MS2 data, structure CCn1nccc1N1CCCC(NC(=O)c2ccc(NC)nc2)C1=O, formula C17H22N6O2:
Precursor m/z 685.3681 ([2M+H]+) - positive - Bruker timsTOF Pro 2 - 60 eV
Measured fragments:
135.056;100 [C7H7N2O+]
138.103;2 [C7H12N3+]
164.118;18 [C9H14N3+]
166.135;5 [C9H16N3+]
182.129;2 [C9H16N3O+]
343.189;13 [C17H23N6O2+]
